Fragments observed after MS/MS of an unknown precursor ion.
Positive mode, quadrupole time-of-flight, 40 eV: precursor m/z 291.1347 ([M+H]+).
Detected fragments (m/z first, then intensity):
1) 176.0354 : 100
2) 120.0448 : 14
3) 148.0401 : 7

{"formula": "C15H18N2O4", "smiles": "Cn1c(=O)oc2c(C(=O)NCC3CCCOC3)cccc21"}
